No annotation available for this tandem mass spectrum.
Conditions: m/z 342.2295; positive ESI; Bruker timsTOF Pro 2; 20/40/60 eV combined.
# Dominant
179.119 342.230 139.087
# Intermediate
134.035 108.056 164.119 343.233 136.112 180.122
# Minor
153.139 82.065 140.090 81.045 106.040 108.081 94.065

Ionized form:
[M+H]+
Precursor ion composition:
C19H28N5O+
Write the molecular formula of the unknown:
C19H27N5O
Rings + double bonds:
9
Anyone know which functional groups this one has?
tertiary amine; nitrile; urea; piperidine; alkyne
Structure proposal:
C#CCCN1CCC(NC(=O)Nc2cc(C#N)cn2C(C)(C)C)CC1
